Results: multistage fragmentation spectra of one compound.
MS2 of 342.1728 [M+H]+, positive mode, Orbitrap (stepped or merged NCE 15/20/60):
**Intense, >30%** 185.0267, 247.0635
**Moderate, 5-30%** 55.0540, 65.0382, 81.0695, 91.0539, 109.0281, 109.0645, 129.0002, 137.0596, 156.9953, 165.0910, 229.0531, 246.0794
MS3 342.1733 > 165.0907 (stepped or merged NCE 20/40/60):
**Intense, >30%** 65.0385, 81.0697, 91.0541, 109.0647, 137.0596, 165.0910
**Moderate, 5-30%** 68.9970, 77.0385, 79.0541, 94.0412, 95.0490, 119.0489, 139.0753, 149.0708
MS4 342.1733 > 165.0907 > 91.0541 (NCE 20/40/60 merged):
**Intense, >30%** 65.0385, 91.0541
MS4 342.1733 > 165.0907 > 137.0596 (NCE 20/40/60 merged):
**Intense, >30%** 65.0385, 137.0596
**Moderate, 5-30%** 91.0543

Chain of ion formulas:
C17H28NO4S+ -(C7H15NO2S)-> C10H13O2+ -(C3H6O2)-> C7H7+
C17H28NO4S+ -(C7H15NO2S)-> C10H13O2+ -(C2H4)-> C8H9O2+
1. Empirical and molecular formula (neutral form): C17H27NO4S
2. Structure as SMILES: CCOc1ccc(OCC)c(S(=O)(=O)NC2CCCCCC2)c1
